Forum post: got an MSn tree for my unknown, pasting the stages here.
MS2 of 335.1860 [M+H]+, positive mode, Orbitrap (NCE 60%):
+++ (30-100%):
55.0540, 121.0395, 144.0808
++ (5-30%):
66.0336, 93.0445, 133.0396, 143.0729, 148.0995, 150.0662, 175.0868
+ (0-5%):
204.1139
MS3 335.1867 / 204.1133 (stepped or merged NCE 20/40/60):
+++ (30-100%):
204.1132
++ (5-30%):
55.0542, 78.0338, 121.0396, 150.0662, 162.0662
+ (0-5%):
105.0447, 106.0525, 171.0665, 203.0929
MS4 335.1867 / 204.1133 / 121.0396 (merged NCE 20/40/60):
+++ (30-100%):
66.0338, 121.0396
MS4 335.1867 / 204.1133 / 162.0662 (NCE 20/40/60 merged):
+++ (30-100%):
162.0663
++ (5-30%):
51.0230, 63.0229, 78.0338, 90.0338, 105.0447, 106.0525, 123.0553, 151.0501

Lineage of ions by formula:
C20H23N4O+, minus C9H9N gives C11H14N3O+, minus C5H9N gives C6H5N2O+
C20H23N4O+, minus C9H9N gives C11H14N3O+, minus C3H6 gives C8H8N3O+
Q: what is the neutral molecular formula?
C20H22N4O
Structure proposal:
O=C(NCCc1c[nH]c2ccccc12)c1ccc(NCC2CC2)nc1
